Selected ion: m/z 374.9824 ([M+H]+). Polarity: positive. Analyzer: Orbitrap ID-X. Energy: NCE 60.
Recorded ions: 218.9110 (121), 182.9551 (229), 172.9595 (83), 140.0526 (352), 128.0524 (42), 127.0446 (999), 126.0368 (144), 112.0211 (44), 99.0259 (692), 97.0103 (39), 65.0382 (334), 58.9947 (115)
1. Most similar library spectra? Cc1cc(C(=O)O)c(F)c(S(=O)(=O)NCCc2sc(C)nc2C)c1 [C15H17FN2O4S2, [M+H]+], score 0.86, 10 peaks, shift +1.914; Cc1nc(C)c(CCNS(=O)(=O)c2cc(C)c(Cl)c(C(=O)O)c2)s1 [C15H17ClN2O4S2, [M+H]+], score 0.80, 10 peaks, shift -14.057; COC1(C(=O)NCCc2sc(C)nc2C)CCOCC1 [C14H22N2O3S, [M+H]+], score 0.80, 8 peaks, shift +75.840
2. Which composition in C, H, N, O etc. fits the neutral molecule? C13H15BrN2O2S2
3. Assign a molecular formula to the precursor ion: C13H16BrN2O2S2+
4. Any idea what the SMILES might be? Cc1nc(C)c(CCNS(=O)(=O)c2ccc(Br)cc2)s1
